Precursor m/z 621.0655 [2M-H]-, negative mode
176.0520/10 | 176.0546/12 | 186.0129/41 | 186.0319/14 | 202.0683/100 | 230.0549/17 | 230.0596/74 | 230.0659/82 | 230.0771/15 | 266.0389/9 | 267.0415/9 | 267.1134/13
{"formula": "C14H11ClFNO4", "smiles": "Cc1cc(C(=O)NCc2ccc(C(=O)O)o2)c(Cl)cc1F", "instrument": "Bruker timsTOF Pro 2", "collision_energy": "60 eV", "ccs": "234.5"}
